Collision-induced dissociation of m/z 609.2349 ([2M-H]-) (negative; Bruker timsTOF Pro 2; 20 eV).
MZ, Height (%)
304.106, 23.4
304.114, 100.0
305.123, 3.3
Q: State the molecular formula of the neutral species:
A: C15H19N3O2S
Q: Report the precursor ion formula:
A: C30H37N6O4S2-
